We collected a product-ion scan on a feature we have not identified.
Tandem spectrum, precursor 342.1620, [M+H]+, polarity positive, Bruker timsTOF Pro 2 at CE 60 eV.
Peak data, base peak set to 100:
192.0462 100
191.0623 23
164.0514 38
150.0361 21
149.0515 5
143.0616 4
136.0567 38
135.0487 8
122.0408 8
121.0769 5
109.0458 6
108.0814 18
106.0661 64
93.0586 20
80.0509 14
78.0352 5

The [M+H]+ assignment implies a neutral mass of 342.1620 - 1.0073 = 341.1547 Da.
Mass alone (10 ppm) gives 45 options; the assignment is C19H20FN3O2, error +2.3 ppm, RDBE 11.
Top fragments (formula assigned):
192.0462 C10H7FNO2+, loss of C9H14N2
191.0623 C10H8FN2O+, loss of C9H13NO
164.0514 C9H7FNO+, loss of C10H14N2O
150.0361 C8H5FNO+, loss of C11H16N2O
136.0567 C8H7FN+, loss of C11H14N2O2
Substructure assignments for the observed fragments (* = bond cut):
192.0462 *C(=O)c1cc2c(cc1F)NC(=O)CC2
164.0514 *c1cc2c(cc1F)NC(=O)CC2
Solution: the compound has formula C19H20FN3O2 and SMILES CCN(C(=O)c1cc2c(cc1F)NC(=O)CC2)C(C)c1cccnc1.
Positional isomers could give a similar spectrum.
